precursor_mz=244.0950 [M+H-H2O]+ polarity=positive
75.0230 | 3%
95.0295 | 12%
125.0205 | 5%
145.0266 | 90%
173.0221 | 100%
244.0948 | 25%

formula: C12H14F3NO2
precursor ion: C12H13F3NO+
fragments: 173.0221 C8H4F3O+, 145.0266 C7H4F3+
rdbe: 5
smiles: CC(C)(O)CNC(=O)c1ccc(C(F)(F)F)cc1
name: N-(2-hydroxy-2-methylpropyl)-4-(trifluoromethyl)benzamide
instrument: Bruker timsTOF Pro 2
collision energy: stepped 20/40/60 eV
ccs: 149.9
